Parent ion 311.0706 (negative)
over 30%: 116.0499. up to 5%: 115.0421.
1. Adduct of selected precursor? [M-H]-
2. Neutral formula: C16H13ClN4O
3. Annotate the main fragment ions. 116.0499 C8H6N-
4. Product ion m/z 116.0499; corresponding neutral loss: C8H6ClN3O
5. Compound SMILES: Cc1ccc(NC(=O)c2n[nH]nc2-c2ccccc2)cc1Cl
6. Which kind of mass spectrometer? Orbitrap ID-X
7. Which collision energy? NCE 60%
